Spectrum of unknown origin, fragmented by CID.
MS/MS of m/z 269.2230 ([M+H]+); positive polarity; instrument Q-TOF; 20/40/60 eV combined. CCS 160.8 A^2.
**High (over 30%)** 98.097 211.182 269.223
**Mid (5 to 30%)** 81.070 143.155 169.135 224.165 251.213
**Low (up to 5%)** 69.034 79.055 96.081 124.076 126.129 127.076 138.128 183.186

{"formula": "C15H28N2O2", "name": "rac-ethyl({1-[(2R,3S)-2-ethyloxolane-3-carbonyl]piperidin-4-yl}methyl)amine", "smiles": "CCNCC1CCN(C(=O)C2CCOC2CC)CC1"}
